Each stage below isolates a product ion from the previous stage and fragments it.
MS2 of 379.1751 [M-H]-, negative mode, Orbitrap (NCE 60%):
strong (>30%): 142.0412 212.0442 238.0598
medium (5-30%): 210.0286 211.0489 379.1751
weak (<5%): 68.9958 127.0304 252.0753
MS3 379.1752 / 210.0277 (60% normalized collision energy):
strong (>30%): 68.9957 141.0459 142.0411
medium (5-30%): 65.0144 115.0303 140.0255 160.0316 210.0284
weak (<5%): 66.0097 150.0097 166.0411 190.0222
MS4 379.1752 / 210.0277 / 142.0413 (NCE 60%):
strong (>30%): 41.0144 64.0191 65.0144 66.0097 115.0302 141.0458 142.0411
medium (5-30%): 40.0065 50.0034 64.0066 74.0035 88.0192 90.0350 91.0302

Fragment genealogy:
C19H22F3N4O-, minus C10H19NO gives C9H3F3N3-
1. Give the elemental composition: C19H23F3N4O
2. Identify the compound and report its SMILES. FC(F)(F)c1nc(NC2CCN(CC3CCCO3)CC2)c2ccccc2n1
